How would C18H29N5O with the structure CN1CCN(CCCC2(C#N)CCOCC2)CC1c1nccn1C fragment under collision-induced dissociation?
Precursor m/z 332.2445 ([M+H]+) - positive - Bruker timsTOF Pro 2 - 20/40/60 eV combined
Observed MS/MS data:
- major (> 30 %): 98.084 [C5H10N2+] 250.192 [C14H24N3O+] 332.245 [C18H30N5O+]
- moderate (5–30 %): 70.066 [C4H8N+] 83.061 [C4H7N2+] 97.077 [C5H9N2+] 207.150 [C12H19N2O+]
- minor (≤ 5 %): 122.097 [C8H12N+] 235.168 [C13H21N3O+]
